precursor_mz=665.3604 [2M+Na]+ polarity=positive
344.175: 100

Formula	C17H24FN3O2
Fragments	344.175 C17H24FN3NaO2+
Instrument	Bruker timsTOF Pro 2
Collision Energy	60 eV
Ccs	258.4
